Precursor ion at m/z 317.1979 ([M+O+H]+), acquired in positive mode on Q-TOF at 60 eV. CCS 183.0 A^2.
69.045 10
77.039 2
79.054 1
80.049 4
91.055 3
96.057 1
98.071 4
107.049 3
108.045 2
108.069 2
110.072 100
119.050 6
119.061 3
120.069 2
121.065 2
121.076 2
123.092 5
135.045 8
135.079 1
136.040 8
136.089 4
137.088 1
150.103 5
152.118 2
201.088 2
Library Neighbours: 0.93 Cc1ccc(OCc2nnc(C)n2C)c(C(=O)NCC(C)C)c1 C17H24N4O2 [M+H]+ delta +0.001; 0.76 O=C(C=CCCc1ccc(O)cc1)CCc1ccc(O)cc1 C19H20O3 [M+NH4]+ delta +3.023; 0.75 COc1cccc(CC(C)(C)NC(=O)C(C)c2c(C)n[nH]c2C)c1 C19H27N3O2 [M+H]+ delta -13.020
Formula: C17H24N4O
Fragments: 150.103 C8H12N3+; 110.072 C5H8N3+; 98.071 C4H8N3+; 80.049 C5H6N+
Smiles: CC(C)(CN1CCC(O)(Cn2ccnn2)C1)c1ccccc1
